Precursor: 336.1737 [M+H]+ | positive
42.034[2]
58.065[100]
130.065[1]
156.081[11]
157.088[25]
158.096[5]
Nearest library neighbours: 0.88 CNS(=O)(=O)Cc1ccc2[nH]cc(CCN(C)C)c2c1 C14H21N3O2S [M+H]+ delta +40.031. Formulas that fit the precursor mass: C17H25N3O2S (-1.0 ppm), C19H26ClNO2 (+3.6 ppm), C10H22FN9OS (+3.6 ppm); 16 CHNOPSFCl formulas within 5 ppm. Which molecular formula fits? C17H25N3O2S. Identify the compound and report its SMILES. CN(C)CCc1c[nH]c2ccc(CS(=O)(=O)N3CCCC3)cc12. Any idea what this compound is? Almotriptan. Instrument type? Orbitrap ID-X. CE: NCE 60.
